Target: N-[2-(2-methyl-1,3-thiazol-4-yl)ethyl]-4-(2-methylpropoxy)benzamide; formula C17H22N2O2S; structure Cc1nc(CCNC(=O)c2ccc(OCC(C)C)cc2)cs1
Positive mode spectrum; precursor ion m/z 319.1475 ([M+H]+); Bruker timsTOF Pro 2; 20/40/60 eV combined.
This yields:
+++, > 30 %: 121.029; 177.092
++, 5–30 %: 93.034; 319.148
+, ≤ 5 %: 65.039; 126.038
Collision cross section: 184.8
